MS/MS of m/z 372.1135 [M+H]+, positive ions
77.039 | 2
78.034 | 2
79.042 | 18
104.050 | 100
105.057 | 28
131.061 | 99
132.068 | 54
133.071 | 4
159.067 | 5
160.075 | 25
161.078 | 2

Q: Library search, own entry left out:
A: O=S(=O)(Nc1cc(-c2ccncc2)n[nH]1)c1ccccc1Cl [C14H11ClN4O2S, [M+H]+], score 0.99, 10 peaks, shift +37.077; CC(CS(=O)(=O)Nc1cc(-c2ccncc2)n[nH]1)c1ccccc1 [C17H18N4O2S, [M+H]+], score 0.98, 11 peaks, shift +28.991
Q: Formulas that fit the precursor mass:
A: C17H17N5O3S (+2.7 ppm), C14H23F2NO4S2 (+6.9 ppm), C12H21ClF2N5O2P (-7.3 ppm), C9H15F6N5O4 (+9.2 ppm), C11H22FN5O4S2 (-9.4 ppm); 114 CHNOPSFCl formulas within 10 ppm
Q: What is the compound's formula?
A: C17H17N5O3S
Q: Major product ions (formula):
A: 159.067 C8H7N4+, 104.050 C7H6N+, 79.042 C5H5N+
Q: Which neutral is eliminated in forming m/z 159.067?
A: C9H11NO3S
Q: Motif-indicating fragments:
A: 77.039 = phenyl
Q: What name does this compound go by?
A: N-(4-{[3-(pyridin-4-yl)-1H-pyrazol-5-yl]sulfamoyl}phenyl)propanamide
Q: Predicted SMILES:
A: CCC(=O)Nc1ccc(S(=O)(=O)Nc2cc(-c3ccncc3)n[nH]2)cc1
Q: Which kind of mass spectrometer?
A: Bruker timsTOF Pro 2
Q: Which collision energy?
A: 60 eV
Q: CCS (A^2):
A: 189.2
